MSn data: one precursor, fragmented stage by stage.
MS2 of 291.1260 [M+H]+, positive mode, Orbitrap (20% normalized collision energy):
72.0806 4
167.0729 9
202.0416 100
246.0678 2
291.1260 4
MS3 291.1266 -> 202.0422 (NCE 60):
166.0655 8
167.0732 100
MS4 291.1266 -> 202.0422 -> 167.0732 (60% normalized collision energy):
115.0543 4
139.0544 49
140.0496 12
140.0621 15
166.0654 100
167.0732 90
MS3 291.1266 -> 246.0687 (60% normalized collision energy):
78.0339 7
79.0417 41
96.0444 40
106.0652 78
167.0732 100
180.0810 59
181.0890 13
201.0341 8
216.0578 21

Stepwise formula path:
C16H20ClN2O+ -(C4H11NO)-> C12H9ClN+ -(Cl)-> C12H9N+
C16H20ClN2O+ -(C2H7N)-> C14H13ClNO+
FORMULA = C16H19ClN2O
CLASS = Benzene and substituted derivatives / Benzylethers
NAME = carbinoxamine
SMILES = CN(C)CCOC(c1ccc(Cl)cc1)c1ccccn1
